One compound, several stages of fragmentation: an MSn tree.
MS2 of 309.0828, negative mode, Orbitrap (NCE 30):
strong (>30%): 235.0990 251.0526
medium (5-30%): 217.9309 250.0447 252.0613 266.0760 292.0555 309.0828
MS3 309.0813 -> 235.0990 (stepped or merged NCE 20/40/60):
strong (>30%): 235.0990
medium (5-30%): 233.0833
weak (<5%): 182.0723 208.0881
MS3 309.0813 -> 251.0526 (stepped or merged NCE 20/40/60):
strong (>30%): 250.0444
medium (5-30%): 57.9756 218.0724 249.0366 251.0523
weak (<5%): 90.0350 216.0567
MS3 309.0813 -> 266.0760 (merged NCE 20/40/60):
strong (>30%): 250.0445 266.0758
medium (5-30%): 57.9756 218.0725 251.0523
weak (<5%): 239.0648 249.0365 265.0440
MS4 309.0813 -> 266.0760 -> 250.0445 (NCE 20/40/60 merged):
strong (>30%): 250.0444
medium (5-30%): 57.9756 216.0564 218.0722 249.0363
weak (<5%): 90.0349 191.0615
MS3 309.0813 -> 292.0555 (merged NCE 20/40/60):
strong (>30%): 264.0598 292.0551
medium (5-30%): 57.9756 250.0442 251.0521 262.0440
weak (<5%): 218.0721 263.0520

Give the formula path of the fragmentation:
C16H13N4OS- -(CHNO)-> C15H12N3S- -(CH4)-> C14H8N3S-
C16H13N4OS- -(H3N)-> C16H10N3OS-
Precursor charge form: [M-H]-. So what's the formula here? C16H14N4OS. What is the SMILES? N#Cc1c(SCC(N)=O)nc2c(c1-c1cccnc1)CCC2.
